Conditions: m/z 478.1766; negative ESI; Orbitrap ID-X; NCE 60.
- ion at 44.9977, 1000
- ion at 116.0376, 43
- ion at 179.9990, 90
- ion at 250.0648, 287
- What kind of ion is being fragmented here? [M+HCOO]-
- Formula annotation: C20H27N5O4S
- Assigned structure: c1cc(S(=O)(=O)N2CCCC2)cc2ncn(CCC(=O)N3CCC(C(N)=O)CC3)c12
- Chemical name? 1-{3-[5-(PYRROLIDINE-1-SULFONYL)-1H-1,3-BENZODIAZOL-1-YL]PROPANOYL}PIPERIDINE-4-CARBOXAMIDE
